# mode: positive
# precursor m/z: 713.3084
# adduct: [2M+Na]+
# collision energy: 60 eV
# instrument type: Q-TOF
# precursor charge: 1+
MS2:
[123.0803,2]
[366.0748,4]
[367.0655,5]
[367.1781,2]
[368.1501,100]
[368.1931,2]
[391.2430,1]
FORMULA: C20H19N5O
GROUPS: amide, nitrile, benzene ring, pyridine, indole
SMILES: N#Cc1cccnc1N1CCCN(C(=O)c2c[nH]c3ccccc23)CC1
